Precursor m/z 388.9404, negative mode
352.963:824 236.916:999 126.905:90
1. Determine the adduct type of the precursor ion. [M+Cl]-
2. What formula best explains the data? C9H11IN2O5
3. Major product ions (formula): 352.963 C9H10IN2O5-; 236.916 C4H2IN2O2-; 126.905 I-
4. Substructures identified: alcohol; pyrimidine
5. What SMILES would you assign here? O=c1[nH]c(=O)n(C2CC(O)C(CO)O2)cc1I
6. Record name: idoxuridine
7. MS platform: Orbitrap ID-X
8. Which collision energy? 20% (normalized)
